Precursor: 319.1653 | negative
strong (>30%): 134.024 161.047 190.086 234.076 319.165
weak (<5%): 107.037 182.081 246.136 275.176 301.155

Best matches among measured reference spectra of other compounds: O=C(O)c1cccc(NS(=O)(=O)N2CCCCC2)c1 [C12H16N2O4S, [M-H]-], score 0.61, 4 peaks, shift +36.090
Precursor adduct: [M-H]-
Best-fit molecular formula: C17H24N2O4
Assign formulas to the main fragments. 234.076 C12H12NO4-; 161.047 C9H7NO2-; 134.024 C7H4NO2-
Putative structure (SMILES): CCOc1ccc(NC(=O)CC(C(=O)O)N2CCCCC2)cc1
MS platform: Orbitrap ID-X
Collision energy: NCE 20/30/60 merged
